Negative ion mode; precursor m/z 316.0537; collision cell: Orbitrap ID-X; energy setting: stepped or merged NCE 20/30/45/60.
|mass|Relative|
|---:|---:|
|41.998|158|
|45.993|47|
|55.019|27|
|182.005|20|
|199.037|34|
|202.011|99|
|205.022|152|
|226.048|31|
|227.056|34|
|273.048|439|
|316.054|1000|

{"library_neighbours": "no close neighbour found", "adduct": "[M-H]-", "formula": "C12H10F3N3O4", "fragments": "273.048 C11H8F3N2O3-; 227.056 C11H8F3NO-; 226.048 C11H7F3NO-; 45.993 NO2-; 41.998 CNO-", "diagnostic_ions": "41.998 = cyanate", "class": "Azolidines / Imidazolidines", "groups": "imide; nitro; urea; benzene ring; trifluoromethyl", "smiles": "CC1(C)NC(=O)N(c2ccc([N+](=O)[O-])c(C(F)(F)F)c2)C1=O", "name": "nilutamide"}
